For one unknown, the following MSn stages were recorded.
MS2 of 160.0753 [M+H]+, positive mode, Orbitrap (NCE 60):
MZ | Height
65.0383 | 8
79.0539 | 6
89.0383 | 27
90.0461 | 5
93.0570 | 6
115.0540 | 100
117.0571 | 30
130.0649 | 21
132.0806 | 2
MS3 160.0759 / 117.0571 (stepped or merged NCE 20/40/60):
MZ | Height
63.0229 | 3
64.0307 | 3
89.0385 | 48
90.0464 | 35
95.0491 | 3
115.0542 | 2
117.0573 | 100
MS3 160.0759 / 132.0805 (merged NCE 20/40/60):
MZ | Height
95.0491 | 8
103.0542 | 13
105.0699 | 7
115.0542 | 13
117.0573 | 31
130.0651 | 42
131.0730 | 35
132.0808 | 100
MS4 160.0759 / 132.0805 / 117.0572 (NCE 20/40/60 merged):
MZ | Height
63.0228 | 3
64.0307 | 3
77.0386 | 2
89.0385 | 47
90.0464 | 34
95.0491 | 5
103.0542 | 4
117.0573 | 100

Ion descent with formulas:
C10H10NO+, minus C2H3O gives C8H7N+
C10H10NO+, minus CO gives C9H10N+, minus CH3 gives C8H7N+
Question: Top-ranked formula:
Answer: C10H9NO
Question: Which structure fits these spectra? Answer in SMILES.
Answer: Nc1cccc(-c2ccco2)c1
Question: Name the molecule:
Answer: 3-(furan-2-yl)aniline
